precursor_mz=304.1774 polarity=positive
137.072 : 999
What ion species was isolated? [M+H]+. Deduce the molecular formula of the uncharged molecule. C15H21N5O2. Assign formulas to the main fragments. 137.072 C7H9N2O+. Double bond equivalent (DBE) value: 8. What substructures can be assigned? amide; pyrazole. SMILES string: Cc1nn(C)c(C)c1C(=O)N1CCCCCC1c1ncon1. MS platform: Bruker timsTOF Pro 2. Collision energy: 40 eV. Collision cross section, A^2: 170.3.
